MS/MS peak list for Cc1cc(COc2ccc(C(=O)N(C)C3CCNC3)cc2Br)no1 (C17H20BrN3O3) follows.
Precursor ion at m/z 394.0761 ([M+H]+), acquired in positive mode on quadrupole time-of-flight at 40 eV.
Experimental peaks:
strong (>30%): 293.976 [C12H9BrNO3+]
medium (5-30%): 210.939 [C8H4BrO2+] 187.063 [C11H9NO2+] 96.045 [C5H6NO+]
weak (<5%): 265.981 [C11H9BrNO2+] 237.987 [C10H9BrNO+] 223.971 [C9H7BrNO+] 214.050 [C12H8NO3+] 186.056 [C11H8NO2+]
